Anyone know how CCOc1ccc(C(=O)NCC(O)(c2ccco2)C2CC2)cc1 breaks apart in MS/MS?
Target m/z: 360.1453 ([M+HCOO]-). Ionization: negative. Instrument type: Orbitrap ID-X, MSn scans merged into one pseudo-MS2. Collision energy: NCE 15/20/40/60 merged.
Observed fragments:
big peaks (over 30%) at m/z 44.9976	246.1134 [C14H16NO3-].
mid-size peaks (5 to 30%) at m/z 67.0189 [C4H3O-]	92.0267 [C6H4O-]	93.0345 [C6H5O-]	120.0216 [C7H4O2-]	124.0403 [C6H6NO2-]	217.0743 [C12H11NO3-]	314.1393 [C18H20NO4-].
small peaks (up to 5%) at m/z 41.9984 [CNO-]	148.0404 [C8H6NO2-]	246.0771 [C13H12NO4-].
